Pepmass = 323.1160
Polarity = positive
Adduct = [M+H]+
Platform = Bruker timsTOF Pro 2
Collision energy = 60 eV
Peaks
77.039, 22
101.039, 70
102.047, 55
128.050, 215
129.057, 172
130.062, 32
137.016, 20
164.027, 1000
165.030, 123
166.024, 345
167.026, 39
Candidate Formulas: C16H19ClN2O3 (+0.9 ppm), C11H19FN4O4S (-7.4 ppm), C16H19ClF4 (-7.5 ppm); 61 CHNOPSFCl formulas within 10 ppm
Formula: C16H19ClN2O3
Groups: amide, alcohol, benzene ring, indole, aryl chloride
Smiles: O=C(Cc1c[nH]c2ccc(Cl)cc12)NC1(CO)CCOCC1
